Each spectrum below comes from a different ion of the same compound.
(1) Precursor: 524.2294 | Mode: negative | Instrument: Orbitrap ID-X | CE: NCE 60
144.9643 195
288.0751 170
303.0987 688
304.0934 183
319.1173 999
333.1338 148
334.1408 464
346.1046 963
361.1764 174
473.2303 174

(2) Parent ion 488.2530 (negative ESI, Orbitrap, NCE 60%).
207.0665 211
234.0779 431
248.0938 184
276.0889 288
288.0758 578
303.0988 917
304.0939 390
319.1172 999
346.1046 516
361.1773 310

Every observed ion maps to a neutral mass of 489.2600 from 524.2294 as [M+Cl]-; 489.2603 from 488.2530 as [M-H]-.
Formula	C25H31N9O2
Fragments	from the [M+Cl]- precursor, 473.2303 C24H27N9O2-, 346.1046 C17H12N7O2-, 334.1408 C17H16N7O-, 303.0987 C16H11N6O-
Smiles	COc1nn(C)cc1Nc1nccc(-c2c[nH]c3c(NC(=O)C(C)N4CCN(C)CC4)cccc23)n1
Name	golidocitinib
